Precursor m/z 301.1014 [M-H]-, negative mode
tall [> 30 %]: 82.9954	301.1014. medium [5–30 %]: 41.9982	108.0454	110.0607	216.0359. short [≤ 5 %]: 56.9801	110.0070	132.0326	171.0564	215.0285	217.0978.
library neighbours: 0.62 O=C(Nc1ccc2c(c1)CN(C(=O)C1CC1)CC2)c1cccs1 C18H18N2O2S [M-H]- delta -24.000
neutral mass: 302.1089
formula: C16H18N2O2S
fragments: 217.0978 C12H13N2O2-, 216.0359 C11H8N2OS-, 215.0285 C11H7N2OS-, 110.0607 C6H8NO-, 110.0070 C5H4NS-, 82.9954 C4H3S-, 41.9982 CNO-
diagnostic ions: 41.9982 = cyanate
smiles: O=C(NC(c1cccnc1)C1CCOCC1)c1ccsc1
instrument: Orbitrap ID-X, MSn scans merged into one pseudo-MS2
collision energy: stepped or merged NCE 20/40/45/60
